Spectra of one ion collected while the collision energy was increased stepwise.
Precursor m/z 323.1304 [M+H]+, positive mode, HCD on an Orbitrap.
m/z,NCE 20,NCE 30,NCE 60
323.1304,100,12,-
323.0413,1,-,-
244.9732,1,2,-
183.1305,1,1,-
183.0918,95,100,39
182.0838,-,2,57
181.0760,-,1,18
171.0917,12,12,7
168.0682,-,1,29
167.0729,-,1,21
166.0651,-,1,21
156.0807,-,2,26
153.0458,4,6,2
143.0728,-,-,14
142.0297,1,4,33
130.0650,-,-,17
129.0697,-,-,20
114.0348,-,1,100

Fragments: 183.0918 C12H11N2+; 182.0838 C12H10N2+; 181.0760 C12H9N2+; 171.0917 C11H11N2+; 168.0682 C11H8N2+; 166.0651 C12H8N+; 156.0807 C11H10N+
Formula: C18H15FN4O
Smiles: O=C(c1ccc(F)cn1)N1CCc2c(cnn2-c2ccccc2)C1
